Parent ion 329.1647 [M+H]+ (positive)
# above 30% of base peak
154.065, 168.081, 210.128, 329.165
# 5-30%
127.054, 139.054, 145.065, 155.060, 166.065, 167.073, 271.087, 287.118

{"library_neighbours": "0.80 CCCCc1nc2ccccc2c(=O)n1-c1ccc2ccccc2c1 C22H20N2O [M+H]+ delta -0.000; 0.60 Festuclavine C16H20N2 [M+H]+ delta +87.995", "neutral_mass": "328.1576", "candidate_formulas": "C22H20N2O (-0.4 ppm), C9H19F3N8O2 (-2.7 ppm), C12H26FN2O5P (+3.3 ppm), C17H20F4N2 (+3.5 ppm), C11H23ClF2N6O (-4.8 ppm); 22 CHNOPSFCl formulas within 5 ppm", "formula": "C22H20N2O", "fragments": "287.118 C19H15N2O+; 271.087 C18H11N2O+; 155.060 C10H7N2+", "rdbe": "14", "groups": "benzene ring; pyrimidine", "smiles": "n1(-c2cccc3ccccc23)c(CC(C)C)nc2ccccc2c1=O", "instrument": "Orbitrap ID-X, MSn scans merged into one pseudo-MS2", "collision_energy": "stepped or merged NCE 20/40/60"}
